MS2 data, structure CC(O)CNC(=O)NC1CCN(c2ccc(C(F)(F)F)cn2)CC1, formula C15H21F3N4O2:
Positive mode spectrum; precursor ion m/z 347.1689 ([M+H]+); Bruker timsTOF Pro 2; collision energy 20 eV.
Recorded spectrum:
strong (>30%): 272.101 [C12H13F3N3O+] 347.169 [C15H22F3N4O2+]
medium (5-30%): 76.076 [C3H10NO+] 229.095 [C11H12F3N2+] 246.122 [C11H15F3N3+]
weak (<5%): 175.048 [C7H6F3N2+]
CCS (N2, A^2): 178.7
